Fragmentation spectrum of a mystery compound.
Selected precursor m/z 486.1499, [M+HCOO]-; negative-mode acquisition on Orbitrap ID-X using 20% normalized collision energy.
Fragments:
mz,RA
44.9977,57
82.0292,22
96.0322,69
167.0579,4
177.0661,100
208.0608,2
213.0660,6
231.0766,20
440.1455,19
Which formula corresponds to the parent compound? C22H23N3O7
Functional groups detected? amide, lactam, methoxy, benzene ring
SMILES: COc1cc(NC(=O)C2C3C=CC4(CN(c5cc(C)on5)C(=O)C24)O3)cc(OC)c1OC
